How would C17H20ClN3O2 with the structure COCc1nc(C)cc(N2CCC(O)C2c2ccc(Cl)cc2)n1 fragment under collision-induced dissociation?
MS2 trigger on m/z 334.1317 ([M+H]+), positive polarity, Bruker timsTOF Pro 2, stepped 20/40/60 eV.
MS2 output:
BIG PEAKS, >30% | 334.1329 [C17H21ClN3O2+]
MID-SIZE PEAKS, 5-30% | 93.0451 [C5H5N2+] 125.0155 [C7H6Cl+] 166.0978 [C8H12N3O+] 302.1059 [C16H17ClN3O+]
SMALL PEAKS, <5% | 107.0605 [C6H7N2+] 122.0716 [C6H8N3+] 134.0716 [C7H8N3+] 135.0792 [C9H11O+] 154.0980 [C7H12N3O+] 222.1096 258.0793 [C14H13ClN3+] 284.0951 [C16H15ClN3+]
Collision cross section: 180.6
